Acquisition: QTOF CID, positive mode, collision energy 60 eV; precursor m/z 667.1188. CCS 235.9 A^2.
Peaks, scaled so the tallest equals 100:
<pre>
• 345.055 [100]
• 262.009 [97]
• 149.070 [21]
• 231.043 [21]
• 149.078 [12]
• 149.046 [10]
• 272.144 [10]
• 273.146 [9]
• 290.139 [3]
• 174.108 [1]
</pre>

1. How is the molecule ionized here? [2M+Na]+
2. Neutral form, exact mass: 322.0655
3. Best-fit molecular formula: C14H15ClN4OS
4. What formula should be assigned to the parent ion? C28H30Cl2N8NaO2S2+
5. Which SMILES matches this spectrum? Cn1cnnc1SC1CCCN(c2ccccc2Cl)C1=O
6. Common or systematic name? 1-(2-chlorophenyl)-3-[(4-methyl-4H-1,2,4-triazol-3-yl)sulfanyl]piperidin-2-one
